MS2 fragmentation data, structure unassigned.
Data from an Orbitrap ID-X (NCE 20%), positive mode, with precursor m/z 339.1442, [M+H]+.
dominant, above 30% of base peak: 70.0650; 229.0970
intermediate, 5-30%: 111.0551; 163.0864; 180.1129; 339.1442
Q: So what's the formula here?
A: C18H18N4O3
Q: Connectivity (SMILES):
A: Cc1ccc(OC2CCN(C(=O)Cc3noc4ccccc34)C2)nn1
